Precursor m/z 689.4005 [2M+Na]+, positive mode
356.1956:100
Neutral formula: C18H27N3O3. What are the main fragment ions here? 356.1956 C18H27N3NaO3+. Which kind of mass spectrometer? Bruker timsTOF Pro 2. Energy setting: 20 eV. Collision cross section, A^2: 255.5.
